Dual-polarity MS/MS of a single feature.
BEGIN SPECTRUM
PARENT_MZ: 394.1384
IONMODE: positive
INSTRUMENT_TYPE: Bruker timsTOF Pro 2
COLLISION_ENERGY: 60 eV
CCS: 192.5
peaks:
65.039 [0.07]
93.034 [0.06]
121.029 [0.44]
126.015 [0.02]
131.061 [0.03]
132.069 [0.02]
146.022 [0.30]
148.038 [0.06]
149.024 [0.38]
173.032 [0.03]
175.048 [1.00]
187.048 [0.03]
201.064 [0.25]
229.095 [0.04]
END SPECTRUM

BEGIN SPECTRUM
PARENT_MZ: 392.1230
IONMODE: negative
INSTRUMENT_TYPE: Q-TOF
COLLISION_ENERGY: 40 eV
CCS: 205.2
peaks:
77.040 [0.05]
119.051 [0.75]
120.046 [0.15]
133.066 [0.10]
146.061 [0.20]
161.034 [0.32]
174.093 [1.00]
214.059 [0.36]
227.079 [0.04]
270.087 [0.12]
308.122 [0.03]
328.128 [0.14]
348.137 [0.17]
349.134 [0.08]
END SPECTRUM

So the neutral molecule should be 393.1311 from 394.1384 as [M+H]+, 393.1303 from 392.1230 as [M-H]-.
FORMULA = C19H18F3N3O3
FRAGMENTS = from the [M+H]+ precursor, 201.064 C9H8F3N2+, 175.048 C7H6F3N2+, 149.024 C8H5O3+, 146.022 C6H3F3N+, 65.039 C5H5+
SMILES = O=C(O)c1cccc(C(=O)NC2CCN(c3ccc(C(F)(F)F)cn3)CC2)c1
